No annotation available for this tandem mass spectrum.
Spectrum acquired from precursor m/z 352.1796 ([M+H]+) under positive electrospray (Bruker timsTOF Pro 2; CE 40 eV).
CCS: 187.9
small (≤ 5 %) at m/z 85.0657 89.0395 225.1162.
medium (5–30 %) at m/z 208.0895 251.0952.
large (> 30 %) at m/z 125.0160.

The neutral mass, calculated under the [M+H]+ assumption, is 352.1796 - 1.0073 = 351.1723 Da.
Formula: C18H26ClN3O2, +2.8 ppm, RDBE 7 (one of 42 candidates at 10 ppm).
Identify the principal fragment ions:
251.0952 C13H16ClN2O+, loss of C5H11NO
208.0895 C12H15ClN+, loss of C6H12N2O2
125.0160 C7H6Cl+, loss of C11H21N3O2; chlorobenzyl
Fragments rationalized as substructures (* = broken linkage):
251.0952 *C(=O)NC1CCN(Cc2ccc(Cl)cc2)CC1
208.0895 *C1CCN(Cc2ccc(Cl)cc2)CC1
125.0160 *Cc1ccc(Cl)cc1
This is 3-{1-[(4-chlorophenyl)methyl]piperidin-4-yl}-1-(oxan-3-yl)urea (C18H26ClN3O2): O=C(NC1CCN(Cc2ccc(Cl)cc2)CC1)NC1CCCOC1
